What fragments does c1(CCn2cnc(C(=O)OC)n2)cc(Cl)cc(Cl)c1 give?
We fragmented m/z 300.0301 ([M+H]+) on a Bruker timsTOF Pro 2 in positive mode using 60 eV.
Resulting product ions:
69.0085;34
74.0150;31
75.0230;149
96.0195;79
101.0388;737
102.0466;999
111.0001;39
129.0451;35
137.0157;312
138.0230;148
172.9928;43
CCS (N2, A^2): 164.5
